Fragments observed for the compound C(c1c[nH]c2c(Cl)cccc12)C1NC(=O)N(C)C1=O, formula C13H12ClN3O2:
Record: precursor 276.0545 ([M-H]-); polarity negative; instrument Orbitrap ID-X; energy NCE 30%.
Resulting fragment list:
| m/z | rel. int. |
|---|---|
| 41.9982 | 13 |
| 44.0138 | 6 |
| 113.0353 | 100 |
| 276.0534 | 3 |
